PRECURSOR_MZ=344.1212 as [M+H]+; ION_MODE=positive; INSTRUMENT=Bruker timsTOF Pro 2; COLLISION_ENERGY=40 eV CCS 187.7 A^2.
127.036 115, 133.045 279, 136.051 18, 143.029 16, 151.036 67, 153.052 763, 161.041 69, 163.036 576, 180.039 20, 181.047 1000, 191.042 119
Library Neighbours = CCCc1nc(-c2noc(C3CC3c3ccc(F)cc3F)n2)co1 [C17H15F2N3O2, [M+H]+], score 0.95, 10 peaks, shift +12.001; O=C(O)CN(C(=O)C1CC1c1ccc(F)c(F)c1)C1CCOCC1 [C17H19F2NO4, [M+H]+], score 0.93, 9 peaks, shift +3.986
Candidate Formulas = C18H15F2N3O2 (+2.0 ppm), C7H18ClF4N7O2 (-2.2 ppm), C8H13F4N9O2 (+3.2 ppm), C10H14FN9O4 (-3.9 ppm), C23H15F2N (-9.7 ppm); 72 CHNOPSFCl formulas within 10 ppm
Formula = C18H15F2N3O2
Precursor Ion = C18H16F2N3O2+
Fragments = 191.042 C10H5F2N2+; 153.052 C9H7F2+; 151.036 C9H5F2+; 133.045 C9H6F+; 127.036 C7H5F2+
Smiles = Fc1ccc(C2CC2c2nc(-c3coc(C4CCC4)n3)no2)c(F)c1
